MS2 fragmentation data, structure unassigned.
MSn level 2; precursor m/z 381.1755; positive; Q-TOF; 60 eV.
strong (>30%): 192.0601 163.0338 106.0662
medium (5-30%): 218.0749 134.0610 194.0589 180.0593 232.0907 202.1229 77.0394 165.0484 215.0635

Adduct [M+H]+ -> M = 381.1755 - 1.0073 = 380.1682 Da
Of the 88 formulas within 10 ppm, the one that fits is C21H24N4OS (+3.0 ppm, RDBE 12).
So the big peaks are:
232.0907 C12H14N3S+, loss of C9H11NO
218.0749 C11H12N3S+, loss of C10H13NO
192.0601 C9H10N3S+, loss of C12H15NO
180.0593 C8H10N3S+, loss of C13H15NO
163.0338 C8H7N2S+, loss of C13H18N2O
134.0610 C8H8NO+, loss of C13H17N3S
106.0662 C7H8N+, loss of C14H17N3OS
Bond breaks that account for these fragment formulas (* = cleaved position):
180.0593 *N(*)c1ncnc2sc(C)c(C)c12
163.0338 *c1ncnc2sc(C)c(C)c12
134.0610 *C(=O)N(C)c1ccccc1
106.0662 *N(C)c1ccccc1
Result: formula C21H24N4OS, SMILES Cc1sc2ncnc(N3CCC(C(=O)N(C)c4ccccc4)CC3)c2c1C
